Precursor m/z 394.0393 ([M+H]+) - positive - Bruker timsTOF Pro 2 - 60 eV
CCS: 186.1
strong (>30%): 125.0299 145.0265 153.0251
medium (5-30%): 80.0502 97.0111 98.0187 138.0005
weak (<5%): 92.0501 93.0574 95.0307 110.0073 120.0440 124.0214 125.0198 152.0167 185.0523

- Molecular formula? C15H14F3NO4S2
- Inferred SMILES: COC(=O)c1c(NS(=O)(=O)c2ccccc2C(F)(F)F)sc(C)c1C
- Exam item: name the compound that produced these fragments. methyl 4,5-dimethyl-2-[2-(trifluoromethyl)benzenesulfonamido]thiophene-3-carboxylate
